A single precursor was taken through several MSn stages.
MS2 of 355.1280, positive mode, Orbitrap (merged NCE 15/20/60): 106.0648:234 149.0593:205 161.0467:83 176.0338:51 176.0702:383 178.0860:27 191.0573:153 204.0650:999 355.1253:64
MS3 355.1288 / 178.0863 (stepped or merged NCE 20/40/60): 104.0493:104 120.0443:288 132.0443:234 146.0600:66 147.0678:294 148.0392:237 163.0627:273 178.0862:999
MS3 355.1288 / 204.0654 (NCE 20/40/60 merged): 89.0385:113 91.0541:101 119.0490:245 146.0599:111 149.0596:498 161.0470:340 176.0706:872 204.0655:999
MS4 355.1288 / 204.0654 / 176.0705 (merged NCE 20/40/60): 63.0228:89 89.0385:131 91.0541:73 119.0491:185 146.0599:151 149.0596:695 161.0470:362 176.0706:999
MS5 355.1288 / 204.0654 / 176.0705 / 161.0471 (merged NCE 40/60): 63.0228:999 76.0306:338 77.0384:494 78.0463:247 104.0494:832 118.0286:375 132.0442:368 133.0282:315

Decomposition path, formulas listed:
C19H19N2O5+, minus C9H7NO3 gives C10H12NO2+
C19H19N2O5+, minus C8H9NO2 gives C11H10NO3+, minus CO gives C10H10NO2+, minus CH3 gives C9H7NO2+
Adduct: [M+H]+
Formula: C19H18N2O5
Class: Carboxylic acids and derivatives / Amino acids, peptides, and analogues
Smiles: N(C(=O)c1cc2c(OC)ccc(OC)c2[nH]1)C(C(=O)O)c1ccccc1
